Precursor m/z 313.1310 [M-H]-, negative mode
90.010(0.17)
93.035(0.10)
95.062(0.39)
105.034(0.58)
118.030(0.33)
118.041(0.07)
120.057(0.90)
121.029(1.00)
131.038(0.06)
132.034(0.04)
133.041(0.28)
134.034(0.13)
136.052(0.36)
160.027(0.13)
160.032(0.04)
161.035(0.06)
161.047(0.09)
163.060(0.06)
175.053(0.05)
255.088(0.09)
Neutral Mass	314.1379
Candidate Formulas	C16H18N4O3 (+1.2 ppm), C9H24ClN6O2P (-1.3 ppm), C13H22ClF3N2O (+3.2 ppm), C10H19N8O2P (+4.5 ppm), C9H23N4O6P (+8.8 ppm); 41 CHNOPSFCl formulas within 10 ppm
Formula	C16H18N4O3
Name	3-[(3,4-dimethoxyphenyl)methyl]-5-(5-ethyl-1H-pyrazol-3-yl)-1,2,4-oxadiazole
Smiles	CCc1cc(-c2nc(Cc3ccc(OC)c(OC)c3)no2)n[nH]1
Instrument	Bruker timsTOF Pro 2
Collision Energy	60 eV
Ccs	184.0
